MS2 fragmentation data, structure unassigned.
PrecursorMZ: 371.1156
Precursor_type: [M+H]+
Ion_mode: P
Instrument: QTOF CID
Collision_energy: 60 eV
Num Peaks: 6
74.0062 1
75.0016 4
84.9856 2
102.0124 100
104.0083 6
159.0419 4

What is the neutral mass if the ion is [M+H]+? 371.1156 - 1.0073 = 370.1083 Da.
Elemental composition C16H17F3N4OS (+2.2 ppm, RDBE 9), picked from 126 formulas within 10 ppm.
Formulas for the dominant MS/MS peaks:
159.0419 C8H6F3+, loss of C8H12N4OS
102.0124 C2H4N3S+, loss of C14H14F3NO
Substructures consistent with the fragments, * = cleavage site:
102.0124 *Nc1nncs1
It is 1-(1,3,4-thiadiazol-2-yl)-3-({1-[3-(trifluoromethyl)phenyl]cyclopentyl}methyl)urea, C16H17F3N4OS; SMILES string O=C(NCC1(c2cccc(C(F)(F)F)c2)CCCC1)Nc1nncs1.
